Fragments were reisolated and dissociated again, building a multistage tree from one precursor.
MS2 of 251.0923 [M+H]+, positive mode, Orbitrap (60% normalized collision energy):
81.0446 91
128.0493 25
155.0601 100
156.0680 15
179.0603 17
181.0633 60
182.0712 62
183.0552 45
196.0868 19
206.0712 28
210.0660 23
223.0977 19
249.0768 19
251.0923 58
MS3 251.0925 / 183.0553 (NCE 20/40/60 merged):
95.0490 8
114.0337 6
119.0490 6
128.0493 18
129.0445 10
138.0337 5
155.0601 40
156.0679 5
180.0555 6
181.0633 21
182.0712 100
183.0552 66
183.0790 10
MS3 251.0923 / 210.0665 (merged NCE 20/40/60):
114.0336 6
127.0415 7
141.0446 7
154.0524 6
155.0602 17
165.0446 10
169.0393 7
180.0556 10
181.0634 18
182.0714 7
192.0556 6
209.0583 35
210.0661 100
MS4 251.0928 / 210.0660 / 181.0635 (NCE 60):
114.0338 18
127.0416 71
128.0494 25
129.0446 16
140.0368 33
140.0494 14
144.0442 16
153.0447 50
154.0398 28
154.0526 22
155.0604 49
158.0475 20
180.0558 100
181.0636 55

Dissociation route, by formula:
C14H11N4O+, minus C2H3N gives C12H8N3O+, minus CHO gives C11H7N3+
FORMULA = C14H10N4O
CLASS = Pyridines and derivatives / Bipyridines and oligopyridines
SMILES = Cc1[nH]c(=O)c(C#N)cc1-c1ccc2nccn2c1
NAME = Olprinone
